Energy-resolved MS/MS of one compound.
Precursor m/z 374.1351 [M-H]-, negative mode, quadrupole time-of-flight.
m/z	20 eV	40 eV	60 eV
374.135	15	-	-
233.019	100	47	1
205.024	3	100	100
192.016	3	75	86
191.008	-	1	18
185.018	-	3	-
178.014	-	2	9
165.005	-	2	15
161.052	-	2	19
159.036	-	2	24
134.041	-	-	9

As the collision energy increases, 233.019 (C11H6FN2OS-) gives way to 205.024 (C10H6FN2S-) as the dominant ion.
1. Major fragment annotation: 233.019 C11H6FN2OS-; 205.024 C10H6FN2S-; 192.016 C9H5FN2S-; 191.008 C9H4FN2S-; 161.052 C9H6FN2-; 159.036 C9H4FN2-
2. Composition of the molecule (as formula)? C19H22FN3O2S
3. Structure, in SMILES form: [nH]1c(-c2ccc(F)cc2)cnc1SCC(=O)N1CCOC2CCCCC21
